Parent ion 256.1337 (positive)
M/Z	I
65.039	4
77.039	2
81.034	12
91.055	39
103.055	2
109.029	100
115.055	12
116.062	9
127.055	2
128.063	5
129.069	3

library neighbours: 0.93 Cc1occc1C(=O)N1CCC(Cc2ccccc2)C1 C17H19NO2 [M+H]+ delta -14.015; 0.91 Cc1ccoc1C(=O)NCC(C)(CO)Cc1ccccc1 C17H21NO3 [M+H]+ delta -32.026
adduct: [M+H]+
neutral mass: 255.1259
formula: C16H17NO2
precursor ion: C16H18NO2+
rdbe: 9
groups: amide, benzene ring, furan
smiles: Cc1ccoc1C(=O)NCC1(c2ccccc2)CC1
instrument: Bruker timsTOF Pro 2
collision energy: 60 eV
ccs: 156.8
